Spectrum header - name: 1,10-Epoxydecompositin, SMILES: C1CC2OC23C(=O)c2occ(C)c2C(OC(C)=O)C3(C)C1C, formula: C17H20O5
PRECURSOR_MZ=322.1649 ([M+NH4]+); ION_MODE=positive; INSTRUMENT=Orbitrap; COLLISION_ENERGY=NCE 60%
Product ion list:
strong (>30%): 43.0178 [C2H3O+] 57.0698 [C4H9+] 67.0539 [C5H7+] 79.0542 [C6H7+] 85.0645 [C5H9O+] 91.0541 [C7H7+] 95.0489 [C6H7O+] 119.0855 [C9H11+] 123.0436 [C7H7O2+] 142.0780 143.0856 156.0933 159.0804 [C11H11O+] 175.0754 [C11H11O2+] 184.0887 [C13H12O+] 212.0833 [C14H12O2+]
